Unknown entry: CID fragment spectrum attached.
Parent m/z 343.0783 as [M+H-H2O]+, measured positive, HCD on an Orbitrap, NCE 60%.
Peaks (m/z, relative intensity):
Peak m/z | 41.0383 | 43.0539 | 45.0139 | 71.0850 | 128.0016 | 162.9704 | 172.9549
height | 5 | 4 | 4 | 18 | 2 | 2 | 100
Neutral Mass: 360.0815
Precursor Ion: C14H18BCl2N2O3+
Fragments: 172.9549 C7H3Cl2O+, 71.0850 C5H11+, 45.0139 BH2O2+, 43.0539 C3H7+, 41.0383 C3H5+
Formula: C14H19BCl2N2O4
Rdbe: 6
Class: Benzenoids > Benzene and substituted derivatives > Benzoic acids and derivatives
Groups: amide; benzene ring; aryl chloride
Smiles: CC(C)CC(NC(=O)CNC(=O)c1cc(Cl)ccc1Cl)B(O)O
Name: Ixazomib
